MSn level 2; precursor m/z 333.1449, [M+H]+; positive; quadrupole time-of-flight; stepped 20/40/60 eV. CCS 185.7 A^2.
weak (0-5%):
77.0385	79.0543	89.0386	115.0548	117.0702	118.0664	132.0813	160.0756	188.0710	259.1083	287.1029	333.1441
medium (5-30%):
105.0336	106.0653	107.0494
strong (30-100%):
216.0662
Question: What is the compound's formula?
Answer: C17H20N2O5
Question: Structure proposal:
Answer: CCOC(=O)C(C)NC(=O)c1ccc(CN2C(=O)CCC2=O)cc1
Question: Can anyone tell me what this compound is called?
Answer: ethyl 2-({4-[(2,5-dioxopyrrolidin-1-yl)methyl]phenyl}formamido)propanoate
